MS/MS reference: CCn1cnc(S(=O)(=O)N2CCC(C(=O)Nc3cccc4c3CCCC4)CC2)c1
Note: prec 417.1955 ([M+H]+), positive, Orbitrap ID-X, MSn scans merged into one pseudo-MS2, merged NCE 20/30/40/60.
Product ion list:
56.0494 / 9.9 "C3H6N+"
82.0650 / 7.6 "C5H8N+"
127.0322 / 4.7
177.0328 / 36.2
188.0487 / 18.8 "C6H10N3O2S+"
242.0958 / 35.1 "C10H16N3O2S+"
270.0908 / 100.0 "C11H16N3O3S+"
417.1954 / 63.0 "C21H29N4O3S+"
